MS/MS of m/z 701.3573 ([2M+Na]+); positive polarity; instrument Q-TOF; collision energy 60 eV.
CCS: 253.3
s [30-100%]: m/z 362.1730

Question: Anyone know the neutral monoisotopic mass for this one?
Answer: 339.1834
Question: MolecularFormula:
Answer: C21H25NO3
